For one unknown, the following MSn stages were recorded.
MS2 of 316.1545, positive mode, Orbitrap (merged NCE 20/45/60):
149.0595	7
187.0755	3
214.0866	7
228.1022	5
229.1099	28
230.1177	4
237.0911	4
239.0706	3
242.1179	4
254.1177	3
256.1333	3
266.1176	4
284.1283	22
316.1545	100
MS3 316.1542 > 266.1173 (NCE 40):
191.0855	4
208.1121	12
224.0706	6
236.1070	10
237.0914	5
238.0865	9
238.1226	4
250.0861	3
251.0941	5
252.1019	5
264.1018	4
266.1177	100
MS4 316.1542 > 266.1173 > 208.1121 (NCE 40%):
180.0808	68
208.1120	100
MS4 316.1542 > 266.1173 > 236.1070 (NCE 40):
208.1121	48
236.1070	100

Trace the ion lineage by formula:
C18H22NO4+ -(CH6O2)-> C17H16NO2+ -(C2H2O2)-> C15H14N+
C18H22NO4+ -(CH6O2)-> C17H16NO2+ -(CH2O)-> C16H14NO+
Adduct	[M+H]+
Formula	C18H21NO4
Np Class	Alkaloids; Tyrosine alkaloids; Cephalotaxus alkaloids
Smiles	c12cc3c(cc1C1C(O)C(OC)=CC14CCCN4CC2)OCO3
Name	Cephalotaxine
